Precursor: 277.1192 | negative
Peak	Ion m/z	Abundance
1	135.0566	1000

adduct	[M-H]-
neutral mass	278.1267
candidate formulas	C14H18N2O4 (-0.6 ppm), C12H15FN6O (-9.6 ppm), C17H20ClF (+9.8 ppm); 20 CHNOPSFCl formulas within 10 ppm
formula	C14H18N2O4
fragments	135.0566 C7H7N2O-
smiles	Cc1cccc(C(=O)NCC2(C(=O)O)CCOCC2)n1
instrument	Bruker timsTOF Pro 2
collision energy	40 eV
ccs	170.2
